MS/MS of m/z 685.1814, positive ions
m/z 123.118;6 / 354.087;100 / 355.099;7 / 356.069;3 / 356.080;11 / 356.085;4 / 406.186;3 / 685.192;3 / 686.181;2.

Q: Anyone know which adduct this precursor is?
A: [2M+Na]+
Q: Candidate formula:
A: C18H18ClNO3
Q: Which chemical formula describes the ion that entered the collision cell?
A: C36H36Cl2N2NaO6+
Q: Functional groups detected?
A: amide, phenol, benzene ring, morpholine, aryl chloride
Q: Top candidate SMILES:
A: O=C(Cc1ccc(O)cc1)N1CCOC(c2ccc(Cl)cc2)C1
Q: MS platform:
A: Bruker timsTOF Pro 2
Q: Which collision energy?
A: 20/40 eV combined
